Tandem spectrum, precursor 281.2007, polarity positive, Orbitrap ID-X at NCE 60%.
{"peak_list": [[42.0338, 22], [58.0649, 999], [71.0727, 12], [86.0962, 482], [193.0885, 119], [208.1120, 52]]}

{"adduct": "[M+H]+", "formula": "C19H24N2", "smiles": "CN(C)CCCN1c2ccccc2CCc2ccccc21", "name": "imipramine"}
